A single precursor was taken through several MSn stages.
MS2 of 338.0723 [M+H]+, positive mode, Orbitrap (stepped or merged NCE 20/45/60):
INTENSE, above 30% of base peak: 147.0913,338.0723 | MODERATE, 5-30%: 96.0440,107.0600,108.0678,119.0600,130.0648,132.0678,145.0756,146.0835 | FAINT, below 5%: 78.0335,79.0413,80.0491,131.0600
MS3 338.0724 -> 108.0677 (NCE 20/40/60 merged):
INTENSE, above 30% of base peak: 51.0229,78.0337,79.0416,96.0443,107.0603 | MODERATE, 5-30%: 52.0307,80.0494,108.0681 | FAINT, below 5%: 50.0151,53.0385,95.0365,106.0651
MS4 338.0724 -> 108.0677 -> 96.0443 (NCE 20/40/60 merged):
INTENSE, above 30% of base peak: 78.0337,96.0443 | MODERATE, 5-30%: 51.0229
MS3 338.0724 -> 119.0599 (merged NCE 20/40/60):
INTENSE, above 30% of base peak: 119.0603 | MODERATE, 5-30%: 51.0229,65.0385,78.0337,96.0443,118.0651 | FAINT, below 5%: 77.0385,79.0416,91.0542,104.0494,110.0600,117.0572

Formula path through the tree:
C15H17ClN3O2S+ -(C9H9ClNO2S)-> C6H8N2+
C15H17ClN3O2S+ -(C8H10ClNO2S)-> C7H7N2+
Question: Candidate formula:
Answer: C15H16ClN3O2S
Question: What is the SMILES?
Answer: O=S(=O)(NC1CCN(c2ccccn2)C1)c1cccc(Cl)c1
